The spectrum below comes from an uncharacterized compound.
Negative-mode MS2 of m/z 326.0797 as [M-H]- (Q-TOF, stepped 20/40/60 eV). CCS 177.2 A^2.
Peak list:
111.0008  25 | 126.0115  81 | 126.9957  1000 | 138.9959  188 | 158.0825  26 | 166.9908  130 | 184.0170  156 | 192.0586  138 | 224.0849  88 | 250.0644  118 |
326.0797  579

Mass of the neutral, [M-H]- basis: 326.0797 + 1.0073 = 327.0870 Da
Elemental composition C15H18ClNO5 (-1.1 ppm, RDBE 7), picked from 67 formulas within 10 ppm.
Candidate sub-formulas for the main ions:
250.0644 C13H13ClNO2-, loss of C2H4O3
224.0849 C12H15ClNO-, loss of C3H2O4
192.0586 C11H11ClN-, loss of C4H6O5
184.0170 C8H7ClNO2-, loss of C7H10O3
166.9908 C8H4ClO2-, loss of C7H13NO3
138.9959 C7H4ClO-, loss of C8H13NO4
126.9957 C6H4ClO-, loss of C9H13NO4
Suggested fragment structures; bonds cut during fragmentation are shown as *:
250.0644 *CC1(*)CCN(C(=O)COc2ccc(Cl)cc2)C1
184.0170 *N(*)C(=O)COc1ccc(Cl)cc1
166.9908 *C(=O)COc1ccc(Cl)cc1
138.9959 *COc1ccc(Cl)cc1
Answer: 1-[2-(4-chlorophenoxy)acetyl]-3-(methoxymethyl)pyrrolidine-3-carboxylic acid; C15H18ClNO5; COCC1(C(=O)O)CCN(C(=O)COc2ccc(Cl)cc2)C1
